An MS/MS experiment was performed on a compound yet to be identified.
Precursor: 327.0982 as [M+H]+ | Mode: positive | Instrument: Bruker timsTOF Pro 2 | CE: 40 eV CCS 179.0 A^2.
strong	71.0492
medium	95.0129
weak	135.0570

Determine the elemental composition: C17H14N2O5. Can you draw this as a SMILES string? O=C(Oc1cccc(-c2noc(C3CCCO3)n2)c1)c1ccoc1.
